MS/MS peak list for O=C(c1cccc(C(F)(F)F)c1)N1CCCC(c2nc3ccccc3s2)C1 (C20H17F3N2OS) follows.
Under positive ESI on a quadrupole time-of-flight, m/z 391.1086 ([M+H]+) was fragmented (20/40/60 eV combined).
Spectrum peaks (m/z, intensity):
strong (>30%): 145.027 173.022 187.046 202.069 391.110
medium (5-30%): 186.038 204.066
weak (<5%): 136.022 148.022 176.053 200.053
CCS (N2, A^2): 186.0
